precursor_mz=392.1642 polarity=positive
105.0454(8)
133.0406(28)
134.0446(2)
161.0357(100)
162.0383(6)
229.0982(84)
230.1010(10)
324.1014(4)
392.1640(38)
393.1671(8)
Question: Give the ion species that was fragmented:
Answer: [M+H]+
Question: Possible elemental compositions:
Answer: C19H25N3O4S (+0.9 ppm), C19H23ClFN5O (-1.5 ppm), C10H30N7O3PS2 (-5.1 ppm); 105 CHNOPSFCl formulas within 10 ppm
Question: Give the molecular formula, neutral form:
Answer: C19H25N3O4S
Question: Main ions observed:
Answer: 324.1014 C14H18N3O4S+, 229.0982 C13H13N2O2+, 161.0357 C8H5N2O2+, 133.0406 C7H5N2O+, 105.0454 C6H5N2+
Question: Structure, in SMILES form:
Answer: CC1CN(C(=O)c2ccc3c(c2)[nH]c(=O)n3C2CCCC2)CCS(=O)(=O)C1
Question: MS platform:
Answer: Bruker timsTOF Pro 2
Question: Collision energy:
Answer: 20/40/60 eV combined
Question: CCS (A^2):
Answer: 199.6
